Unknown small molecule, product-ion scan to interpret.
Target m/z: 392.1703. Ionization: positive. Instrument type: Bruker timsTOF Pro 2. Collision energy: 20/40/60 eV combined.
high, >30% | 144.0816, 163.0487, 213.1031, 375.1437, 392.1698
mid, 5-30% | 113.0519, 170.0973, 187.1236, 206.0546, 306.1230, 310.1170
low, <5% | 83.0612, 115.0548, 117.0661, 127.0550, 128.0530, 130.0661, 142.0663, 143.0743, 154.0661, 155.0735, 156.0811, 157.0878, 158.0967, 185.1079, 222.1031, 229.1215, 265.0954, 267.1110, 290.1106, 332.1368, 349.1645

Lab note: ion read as [M+H]+, so M = 392.1703 - 1.0073 = 391.1630 Da.
Q: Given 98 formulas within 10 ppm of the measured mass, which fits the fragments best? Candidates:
C15H22N9O2P -1.0 ppm, 92%
C16H22ClN9O -1.4 ppm, 88%
C19H20F3N5O +2.6 ppm, 99%
C21H21N5O3 -3.6 ppm, 96%
m/z 290.1106 is explained by C19H20F3N5O as C15H14F2N3O+; no subformula of C21H21N5O3 matches it.
Fragment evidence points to C19H20F3N5O; deviation +2.6 ppm, 11 rings plus double bonds.
Can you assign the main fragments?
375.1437 C19H18F3N4O+, loss of ammonia (H3N)
310.1170 C15H15F3N3O+, loss of C4H6N2
213.1031 C13H13N2O+, loss of C6H8F3N3
206.0546 C7H7F3N3O+, loss of C12H14N2
185.1079 C12H13N2+, loss of C7H8F3N3O
163.0487 C6H6F3N2+, loss of C13H15N3O
156.0811 C11H10N+, loss of C8H11F3N4O
Each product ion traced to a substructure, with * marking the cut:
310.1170 *C(NC(=O)N1CCCn2c(cc3ccccc32)C1)C(F)(F)F
213.1031 *C(=O)N1CCCn2c(cc3ccccc32)C1
206.0546 *C(=O)NC(c1cnn(C)c1)C(F)(F)F
185.1079 *N1CCCn2c(cc3ccccc32)C1
Output: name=N-[2,2,2-trifluoro-1-(1-methyl-1H-pyrazol-4-yl)ethyl]-1H,2H,3H,4H,5H-[1,4]diazepino[1,2-a]indole-2-carboxamide; formula=C19H20F3N5O; smiles=Cn1cc(C(NC(=O)N2CCCn3c(cc4ccccc43)C2)C(F)(F)F)cn1
Mirror-image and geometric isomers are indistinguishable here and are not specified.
